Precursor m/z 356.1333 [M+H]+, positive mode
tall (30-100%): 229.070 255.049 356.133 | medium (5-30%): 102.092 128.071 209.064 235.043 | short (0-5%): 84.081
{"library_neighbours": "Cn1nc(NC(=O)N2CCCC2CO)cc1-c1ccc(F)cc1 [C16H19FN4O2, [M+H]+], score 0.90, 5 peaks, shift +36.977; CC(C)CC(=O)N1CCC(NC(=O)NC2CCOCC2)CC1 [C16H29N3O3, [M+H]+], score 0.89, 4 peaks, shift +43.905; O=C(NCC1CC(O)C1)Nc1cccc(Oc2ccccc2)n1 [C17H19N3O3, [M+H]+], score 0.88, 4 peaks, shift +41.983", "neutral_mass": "355.1256", "formula": "C15H16F3N5O2", "name": "2-(hydroxymethyl)-N-{1-[3-(trifluoromethyl)pyridin-2-yl]-1H-pyrazol-3-yl}pyrrolidine-1-carboxamide", "smiles": "O=C(Nc1ccn(-c2ncccc2C(F)(F)F)n1)N1CCCC1CO", "instrument": "Bruker timsTOF Pro 2", "collision_energy": "20 eV", "ccs": "175.5"}
